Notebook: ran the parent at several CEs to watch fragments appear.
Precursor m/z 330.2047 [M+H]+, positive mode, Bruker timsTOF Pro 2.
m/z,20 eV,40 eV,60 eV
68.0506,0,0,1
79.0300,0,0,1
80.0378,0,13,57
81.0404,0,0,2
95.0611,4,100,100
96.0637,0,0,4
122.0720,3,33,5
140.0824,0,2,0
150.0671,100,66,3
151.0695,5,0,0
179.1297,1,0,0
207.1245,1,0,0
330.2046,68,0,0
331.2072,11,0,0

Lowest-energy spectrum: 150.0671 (C7H8N3O+) on top. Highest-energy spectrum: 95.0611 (C5H7N2+) on top.
Fragments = 150.0671 C7H8N3O+, 122.0720 C6H8N3+, 95.0611 C5H7N2+, 80.0378 C4H4N2+
Formula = C16H23N7O
Smiles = c1nc(C(=O)N2CCC(c3n[nH]c(CC)n3)CC2)cnc1N(C)C
Name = 5-[4-(5-ethyl-1H-1,2,4-triazol-3-yl)piperidine-1-carbonyl]-N,N-dimethylpyrazin-2-amine
